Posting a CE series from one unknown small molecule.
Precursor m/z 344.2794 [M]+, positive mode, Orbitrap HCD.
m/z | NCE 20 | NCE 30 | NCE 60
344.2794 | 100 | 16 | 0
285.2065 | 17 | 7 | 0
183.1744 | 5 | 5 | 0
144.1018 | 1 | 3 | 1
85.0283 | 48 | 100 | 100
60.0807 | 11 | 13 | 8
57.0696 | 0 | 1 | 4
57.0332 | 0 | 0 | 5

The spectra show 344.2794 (C19H38NO4+) as the strongest signal at low energy, with 85.0283 (C4H5O2+) taking its place at high energy.
Annotate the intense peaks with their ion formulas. 285.2065 C16H29O4+, 85.0283 C4H5O2+, 60.0807 C3H10N+. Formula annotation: C19H38NO4+. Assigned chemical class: Fatty acid esters. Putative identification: Lauroylcarnitine. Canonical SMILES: C(C(=O)O)C(C[N+](C)(C)C)OC(=O)CCCCCCCCCCC. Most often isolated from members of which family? Hominidae.
